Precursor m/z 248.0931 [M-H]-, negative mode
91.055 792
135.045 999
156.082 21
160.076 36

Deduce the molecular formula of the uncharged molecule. C13H15NO4. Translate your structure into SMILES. Cc1cccc(C(=O)N2CCOCC2C(=O)O)c1. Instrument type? Bruker timsTOF Pro 2. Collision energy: 40 eV.
